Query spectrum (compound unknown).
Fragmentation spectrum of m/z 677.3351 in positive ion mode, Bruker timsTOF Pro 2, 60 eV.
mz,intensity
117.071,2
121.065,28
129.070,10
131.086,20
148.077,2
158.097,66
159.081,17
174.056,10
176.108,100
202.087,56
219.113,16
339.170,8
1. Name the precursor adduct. [2M+H]+
2. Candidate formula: C20H22N2O3
3. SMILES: CC(NC(=O)N1CCC2(C1)OCc1ccccc12)c1cccc(O)c1
